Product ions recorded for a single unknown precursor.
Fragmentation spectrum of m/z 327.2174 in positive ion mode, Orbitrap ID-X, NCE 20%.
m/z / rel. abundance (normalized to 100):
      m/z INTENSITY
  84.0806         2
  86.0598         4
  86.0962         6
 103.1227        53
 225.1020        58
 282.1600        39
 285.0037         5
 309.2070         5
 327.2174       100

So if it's [M+H]+, the molecule itself is 327.2174 - 1.0073 = 326.2101 Da.
My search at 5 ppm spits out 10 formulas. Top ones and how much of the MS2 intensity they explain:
C9H24F2N10O -0.4 ppm, 97%
C19H26N4O -1.6 ppm, 97%
C11H28ClFN8 -2.5 ppm, 92%
Tied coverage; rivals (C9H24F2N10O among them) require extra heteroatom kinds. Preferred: C19H26N4O, -1.6 ppm, RDBE 9.
Can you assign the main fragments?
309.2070 C19H25N4+, loss of water (H2O)
282.1600 C17H20N3O+, loss of dimethylamine or ethylamine (C2H7N)
225.1020 C14H13N2O+, loss of C5H14N2
103.1227 C5H15N2+, loss of C14H12N2O
86.0962 C5H12N+, loss of C14H15N3O
86.0598 C4H8NO+, loss of C15H19N3
Suggested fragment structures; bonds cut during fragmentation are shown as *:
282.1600 *CCCNC(=O)c1ccccc1-c1n[nH]c2c1CCCC2
225.1020 *C(=O)c1ccccc1-c1n[nH]c2c1CCCC2
103.1227 *NCCCN(C)C
86.0962 *CCCN(C)C
Result: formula C19H26N4O, SMILES [nH]1nc(-c2ccccc2C(=O)NCCCN(C)C)c2c1CCCC2
